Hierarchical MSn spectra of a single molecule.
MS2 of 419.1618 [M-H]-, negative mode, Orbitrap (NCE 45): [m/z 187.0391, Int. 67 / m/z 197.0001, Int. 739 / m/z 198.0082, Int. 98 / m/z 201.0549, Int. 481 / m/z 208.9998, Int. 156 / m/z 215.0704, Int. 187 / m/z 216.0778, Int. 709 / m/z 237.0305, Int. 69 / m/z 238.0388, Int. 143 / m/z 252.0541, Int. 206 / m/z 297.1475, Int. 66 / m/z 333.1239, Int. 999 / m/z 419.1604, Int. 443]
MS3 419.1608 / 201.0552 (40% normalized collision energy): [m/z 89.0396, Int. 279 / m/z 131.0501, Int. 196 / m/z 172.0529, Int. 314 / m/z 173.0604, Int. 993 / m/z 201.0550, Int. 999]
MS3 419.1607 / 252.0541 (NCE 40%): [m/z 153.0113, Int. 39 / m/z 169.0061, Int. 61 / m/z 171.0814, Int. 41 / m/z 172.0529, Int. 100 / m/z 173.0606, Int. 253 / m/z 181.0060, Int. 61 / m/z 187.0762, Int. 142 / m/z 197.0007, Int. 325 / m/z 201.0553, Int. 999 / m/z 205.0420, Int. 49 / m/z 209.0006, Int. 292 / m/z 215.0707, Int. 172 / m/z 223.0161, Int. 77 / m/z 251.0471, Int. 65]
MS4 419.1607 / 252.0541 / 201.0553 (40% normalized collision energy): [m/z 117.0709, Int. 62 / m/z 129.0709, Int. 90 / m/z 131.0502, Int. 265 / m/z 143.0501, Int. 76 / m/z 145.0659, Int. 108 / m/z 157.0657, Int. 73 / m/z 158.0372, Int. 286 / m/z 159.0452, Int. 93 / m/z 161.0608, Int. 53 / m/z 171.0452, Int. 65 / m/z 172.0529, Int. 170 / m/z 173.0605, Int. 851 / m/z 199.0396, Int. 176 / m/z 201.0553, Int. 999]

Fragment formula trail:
C23H28ClO5-, minus C11H19ClO2 gives C12H9O3-
C23H28ClO5-, minus C10H15O2 gives C13H13ClO3-, minus CH4Cl gives C12H9O3-
1. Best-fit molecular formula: C23H29ClO5
2. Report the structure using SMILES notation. CC(=CCc1c(O)c(Cl)c(C)c(C=O)c1O)CCC=C(C)C1CC(=O)C(C)(C)O1
3. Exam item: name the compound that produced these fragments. Ascofuranone
4. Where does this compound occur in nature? Septoria viciae, Ascochyta viciae and others
